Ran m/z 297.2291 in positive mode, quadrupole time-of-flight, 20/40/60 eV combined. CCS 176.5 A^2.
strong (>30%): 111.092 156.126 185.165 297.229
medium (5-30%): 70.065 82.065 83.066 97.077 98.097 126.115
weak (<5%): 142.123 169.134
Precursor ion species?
[M+H]+
Formula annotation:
C15H28N4O2
Q: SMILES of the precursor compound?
C(C)Cc1nc(CN2CCN(CCOC)C(CC)C2)no1
